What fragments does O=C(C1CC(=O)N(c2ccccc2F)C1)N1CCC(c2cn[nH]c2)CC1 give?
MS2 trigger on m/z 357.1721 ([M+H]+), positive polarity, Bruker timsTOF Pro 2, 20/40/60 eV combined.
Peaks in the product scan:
# +++ [> 30 %]
124.0564 357.1725 234.1239
# ++ [5–30 %]
206.1292 152.1193 77.0402 188.1186
# + [≤ 5 %]
121.0770
